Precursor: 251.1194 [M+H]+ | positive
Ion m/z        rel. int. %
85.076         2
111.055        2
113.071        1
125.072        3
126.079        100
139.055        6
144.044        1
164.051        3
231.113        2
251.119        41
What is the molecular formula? C13H15FN2O2
What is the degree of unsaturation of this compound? 7
Molecular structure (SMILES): Cc1cc(F)ccc1OCc1nnc(C(C)C)o1
Instrument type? Bruker timsTOF Pro 2
Which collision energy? 20 eV
Collision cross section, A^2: 159.4
